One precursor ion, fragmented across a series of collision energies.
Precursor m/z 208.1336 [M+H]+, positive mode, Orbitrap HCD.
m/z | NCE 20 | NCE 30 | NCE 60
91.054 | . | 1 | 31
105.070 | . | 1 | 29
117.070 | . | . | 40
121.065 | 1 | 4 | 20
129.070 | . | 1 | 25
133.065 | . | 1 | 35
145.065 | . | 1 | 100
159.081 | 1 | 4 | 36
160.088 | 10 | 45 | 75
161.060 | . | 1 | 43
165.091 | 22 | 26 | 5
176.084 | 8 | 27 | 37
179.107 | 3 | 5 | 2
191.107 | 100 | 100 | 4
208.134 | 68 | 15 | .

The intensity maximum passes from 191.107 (C12H15O2+) at low energy to 145.065 (C10H9O+) at high energy.
fragments	191.107 C12H15O2+, 176.084 C11H12O2+, 165.091 C10H13O2+, 161.060 C10H9O2+, 160.088 C11H12O+, 159.081 C11H11O+, 145.065 C10H9O+, 133.065 C9H9O+
formula	C12H17NO2
name	Salsolidine
smiles	c1(OC)cc2c(cc1OC)CCNC2C
main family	Fabaceae
